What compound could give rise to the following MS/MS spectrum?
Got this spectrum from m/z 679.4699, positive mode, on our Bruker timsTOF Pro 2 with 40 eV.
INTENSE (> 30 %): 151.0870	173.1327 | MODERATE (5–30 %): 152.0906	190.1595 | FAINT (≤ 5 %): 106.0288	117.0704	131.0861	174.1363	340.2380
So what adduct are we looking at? [2M+H]+. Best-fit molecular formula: C21H29N3O. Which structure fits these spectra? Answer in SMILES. CN(C)C(=O)c1ccc(CNC2CC(C)(C)CCc3ccccc32)[nH]1.
